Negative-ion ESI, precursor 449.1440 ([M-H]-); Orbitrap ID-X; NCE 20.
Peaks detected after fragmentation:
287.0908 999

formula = C22H26O10
rdbe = 10
class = Flavonoids / Flavonoid glycosides
np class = Shikimates and Phenylpropanoids; Flavonoids; Chalcones
smiles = COc1cc(O)c(C(=O)CCc2ccc(O)cc2)c(OC2OC(CO)C(O)C(O)C2O)c1
name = Asebotin
reported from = Pieris japonica, Pieris floribunda, Kalmia procumbens and others
